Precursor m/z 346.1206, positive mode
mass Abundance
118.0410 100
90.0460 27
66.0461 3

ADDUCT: [M+H]+
NEUTRAL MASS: 345.1132
CANDIDATE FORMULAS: C19H20ClNO3 (+0.4 ppm), C18H20NO4P (+1.0 ppm), C14H21Cl2N5O (+2.9 ppm), C15H21F2N3S2 (-3.4 ppm), C17H19N3O3S (-4.0 ppm); 38 CHNOPSFCl formulas within 5 ppm
FORMULA: C19H20ClNO3
SMILES: O=C(NCC1CCCO1)c1ccc(COc2ccc(Cl)cc2)cc1
INSTRUMENT: Orbitrap ID-X
COLLISION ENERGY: NCE 60
